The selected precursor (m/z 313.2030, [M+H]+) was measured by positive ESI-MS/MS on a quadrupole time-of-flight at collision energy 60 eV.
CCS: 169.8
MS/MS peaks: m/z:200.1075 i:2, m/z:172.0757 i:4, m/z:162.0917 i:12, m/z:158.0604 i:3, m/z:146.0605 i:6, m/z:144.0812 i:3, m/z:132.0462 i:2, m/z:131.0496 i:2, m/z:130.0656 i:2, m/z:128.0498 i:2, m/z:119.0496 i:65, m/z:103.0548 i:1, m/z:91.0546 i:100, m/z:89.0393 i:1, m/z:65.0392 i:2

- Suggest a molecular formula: C18H24N4O
- Structure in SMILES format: CN(C)Cc1ccccc1C(=O)N1CCCC(n2cccn2)C1
- Putative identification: dimethyl({2-[3-(1H-pyrazol-1-yl)piperidine-1-carbonyl]phenyl}methyl)amine
